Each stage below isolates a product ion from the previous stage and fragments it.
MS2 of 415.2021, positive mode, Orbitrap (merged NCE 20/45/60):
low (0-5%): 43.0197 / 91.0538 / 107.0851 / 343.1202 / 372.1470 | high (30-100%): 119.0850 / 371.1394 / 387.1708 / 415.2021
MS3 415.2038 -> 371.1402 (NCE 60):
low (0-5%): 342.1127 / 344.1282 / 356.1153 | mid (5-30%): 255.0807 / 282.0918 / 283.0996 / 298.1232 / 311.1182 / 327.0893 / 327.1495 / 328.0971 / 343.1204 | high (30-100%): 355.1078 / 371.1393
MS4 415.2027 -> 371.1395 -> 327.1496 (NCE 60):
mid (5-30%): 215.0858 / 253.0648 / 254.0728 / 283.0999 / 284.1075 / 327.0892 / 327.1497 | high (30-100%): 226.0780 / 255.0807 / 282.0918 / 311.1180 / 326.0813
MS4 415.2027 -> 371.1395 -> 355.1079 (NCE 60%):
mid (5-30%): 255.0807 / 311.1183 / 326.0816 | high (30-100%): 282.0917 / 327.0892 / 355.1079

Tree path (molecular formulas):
C26H27N2O3+ -(C3H8)-> C23H19N2O3+ -(CO2)-> C22H19N2O+
C26H27N2O3+ -(C3H8)-> C23H19N2O3+ -(CH4)-> C22H15N2O3+
ADDUCT: [M]+
FORMULA: C26H27N2O3+
SMILES: CCOC(=O)c1ccccc1-c1c2ccc(=[N+](C)C)cc-2oc2cc(N(C)C)ccc12
NAME: tetramethylrhodamine ethyl ester(1+)
